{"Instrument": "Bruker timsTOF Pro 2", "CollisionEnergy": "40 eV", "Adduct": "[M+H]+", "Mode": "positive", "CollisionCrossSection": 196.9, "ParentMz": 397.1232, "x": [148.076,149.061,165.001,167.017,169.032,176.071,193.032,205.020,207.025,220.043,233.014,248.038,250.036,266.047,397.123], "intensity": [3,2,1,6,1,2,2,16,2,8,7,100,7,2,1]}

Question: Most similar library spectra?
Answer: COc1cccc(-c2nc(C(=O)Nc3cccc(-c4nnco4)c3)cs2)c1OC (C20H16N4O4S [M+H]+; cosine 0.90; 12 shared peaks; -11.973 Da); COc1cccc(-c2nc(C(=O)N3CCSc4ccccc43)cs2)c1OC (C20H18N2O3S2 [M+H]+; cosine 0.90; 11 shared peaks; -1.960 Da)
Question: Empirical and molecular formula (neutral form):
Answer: C21H20N2O4S
Question: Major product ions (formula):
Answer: 248.038 C12H10NO3S+; 220.043 C11H10NO2S+; 205.020 C10H7NO2S+
Question: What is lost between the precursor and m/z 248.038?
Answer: C9H11NO
Question: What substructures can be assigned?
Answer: amide, phenol, methoxy, benzene ring, thiazole
Question: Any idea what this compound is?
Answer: 2-[2-(2,3-dimethoxyphenyl)-1,3-thiazole-4-carbonyl]-1,2,3,4-tetrahydroisoquinolin-7-ol
Question: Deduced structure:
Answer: COc1cccc(-c2nc(C(=O)N3CCc4ccc(O)cc4C3)cs2)c1OC
